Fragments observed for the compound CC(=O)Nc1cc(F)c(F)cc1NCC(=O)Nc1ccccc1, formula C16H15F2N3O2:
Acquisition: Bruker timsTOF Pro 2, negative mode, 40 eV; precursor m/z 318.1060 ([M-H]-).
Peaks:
92.0505 [35%] C6H6N-
138.0163 [7%] C7H2F2N-
153.0259 [100%] C7H3F2N2-
157.0563 [2%]
165.0267 [13%] C8H3F2N2-
166.0342 [24%] C8H4F2N2-
181.0212 [10%]
181.0584 [17%] C9H7F2N2-
183.0367 [53%]
197.0530 [3%] C9H7F2N2O-
232.0838 [4%]
